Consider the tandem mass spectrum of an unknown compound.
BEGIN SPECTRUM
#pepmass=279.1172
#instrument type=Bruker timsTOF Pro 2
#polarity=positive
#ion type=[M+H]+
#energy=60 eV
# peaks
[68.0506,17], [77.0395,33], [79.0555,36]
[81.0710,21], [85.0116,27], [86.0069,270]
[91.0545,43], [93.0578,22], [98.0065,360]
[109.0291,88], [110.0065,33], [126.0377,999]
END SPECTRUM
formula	C14H18N2O2S
smiles	CC(C)c1ccoc1C(=O)NC(C)(C)c1nccs1
